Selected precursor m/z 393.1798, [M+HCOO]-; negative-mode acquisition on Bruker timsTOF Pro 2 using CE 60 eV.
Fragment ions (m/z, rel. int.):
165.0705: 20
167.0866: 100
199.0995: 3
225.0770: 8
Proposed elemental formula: C22H24N2O2. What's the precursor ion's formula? C23H25N2O4-. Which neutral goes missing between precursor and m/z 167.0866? C10H14N2O4. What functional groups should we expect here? amide; benzene ring. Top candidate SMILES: c1cccc(C(CNC(=O)CCc2c(C)noc2C)c2ccccc2)c1.
